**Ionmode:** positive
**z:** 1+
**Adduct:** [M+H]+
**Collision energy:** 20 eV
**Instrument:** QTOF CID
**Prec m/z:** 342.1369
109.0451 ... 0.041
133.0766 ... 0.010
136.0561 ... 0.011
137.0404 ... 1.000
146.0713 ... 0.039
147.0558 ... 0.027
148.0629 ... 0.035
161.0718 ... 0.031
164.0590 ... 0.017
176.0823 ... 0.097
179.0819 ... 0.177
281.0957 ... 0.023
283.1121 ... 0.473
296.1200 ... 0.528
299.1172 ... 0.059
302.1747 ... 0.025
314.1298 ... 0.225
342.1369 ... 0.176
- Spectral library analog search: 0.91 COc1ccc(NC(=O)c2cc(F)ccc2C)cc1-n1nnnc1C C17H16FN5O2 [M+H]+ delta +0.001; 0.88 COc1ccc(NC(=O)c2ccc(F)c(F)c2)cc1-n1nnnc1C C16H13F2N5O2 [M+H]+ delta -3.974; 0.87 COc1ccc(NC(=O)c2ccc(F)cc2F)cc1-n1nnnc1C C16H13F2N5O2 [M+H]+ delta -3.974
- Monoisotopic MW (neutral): 341.1288
- Neutral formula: C17H16FN5O2
- Looking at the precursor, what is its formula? C17H17FN5O2+
- Substructures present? amide, methoxy, benzene ring, aryl fluoride
- Which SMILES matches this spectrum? O=C(Nc1ccc(OC)c(-n2nnnc2C)c1)c1ccc(C)c(F)c1
